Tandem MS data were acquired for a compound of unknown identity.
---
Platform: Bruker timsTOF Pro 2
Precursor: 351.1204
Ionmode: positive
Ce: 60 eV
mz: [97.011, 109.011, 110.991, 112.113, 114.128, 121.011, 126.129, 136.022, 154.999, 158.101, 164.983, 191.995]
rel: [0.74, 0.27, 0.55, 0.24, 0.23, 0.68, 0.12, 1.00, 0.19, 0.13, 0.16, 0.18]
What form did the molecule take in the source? [M+H]+. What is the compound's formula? C17H22N2O2S2. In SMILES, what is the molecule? CC1CCCN(C(=O)CSCc2cc(-c3cccs3)on2)CC1.
